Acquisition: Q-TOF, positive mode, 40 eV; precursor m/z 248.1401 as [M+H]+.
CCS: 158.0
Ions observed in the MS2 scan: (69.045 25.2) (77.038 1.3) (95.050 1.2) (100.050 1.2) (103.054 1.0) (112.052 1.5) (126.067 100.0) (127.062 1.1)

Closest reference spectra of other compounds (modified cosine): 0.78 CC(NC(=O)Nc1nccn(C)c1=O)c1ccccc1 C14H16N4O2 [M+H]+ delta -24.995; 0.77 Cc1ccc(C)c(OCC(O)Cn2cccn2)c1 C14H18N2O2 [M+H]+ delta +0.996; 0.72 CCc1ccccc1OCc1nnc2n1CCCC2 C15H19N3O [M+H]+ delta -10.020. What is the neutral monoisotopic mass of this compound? 247.1321. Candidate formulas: C10H18FN3O3 (-1.6 ppm), C13H17N3O2 (+3.0 ppm), C12H22ClNO2 (-4.4 ppm), C8H18ClN7 (+6.5 ppm), C8H17F4N3O (+8.3 ppm); 6 CHNOPSFCl formulas within 10 ppm. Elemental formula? C13H17N3O2. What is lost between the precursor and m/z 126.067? C8H10O. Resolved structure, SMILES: CCc1cccc(OCCn2ncn(C)c2=O)c1.
